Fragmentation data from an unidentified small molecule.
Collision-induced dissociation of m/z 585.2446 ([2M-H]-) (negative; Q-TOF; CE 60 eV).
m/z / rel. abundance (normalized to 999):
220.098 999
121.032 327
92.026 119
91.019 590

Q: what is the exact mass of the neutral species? 293.1263
Precursor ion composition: C30H37N2O10-
Give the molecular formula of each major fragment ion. 220.098 C12H14NO3-, 92.026 C6H4O-, 91.019 C6H3O-
What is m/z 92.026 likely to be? C6H4O-
Composition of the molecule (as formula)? C15H19NO5
RDB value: 7
Groups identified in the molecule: carboxylic acid; amide; benzene ring
Identify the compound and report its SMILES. CC(C)CN(CCC(=O)O)C(=O)c1cccc2c1OCO2
